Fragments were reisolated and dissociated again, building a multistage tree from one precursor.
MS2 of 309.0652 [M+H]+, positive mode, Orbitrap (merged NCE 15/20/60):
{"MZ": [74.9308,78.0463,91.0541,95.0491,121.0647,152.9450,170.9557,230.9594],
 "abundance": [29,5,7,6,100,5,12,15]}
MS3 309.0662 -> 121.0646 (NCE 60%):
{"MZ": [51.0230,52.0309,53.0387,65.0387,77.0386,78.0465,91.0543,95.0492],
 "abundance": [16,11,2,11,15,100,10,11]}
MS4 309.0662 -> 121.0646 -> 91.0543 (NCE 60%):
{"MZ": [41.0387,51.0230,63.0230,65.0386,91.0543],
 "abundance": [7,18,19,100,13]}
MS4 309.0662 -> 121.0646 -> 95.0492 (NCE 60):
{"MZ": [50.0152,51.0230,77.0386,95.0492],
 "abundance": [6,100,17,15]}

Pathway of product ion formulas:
C12H13N4O4S+ -(C4H4N4O3S)-> C8H9O+ -(CH2O)-> C7H7+
C12H13N4O4S+ -(C4H4N4O3S)-> C8H9O+ -(C2H2)-> C6H7O+
What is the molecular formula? C12H12N4O4S. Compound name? AR-A014418. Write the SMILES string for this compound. COc1ccc(CNC(=O)Nc2ncc([N+](=O)[O-])s2)cc1.
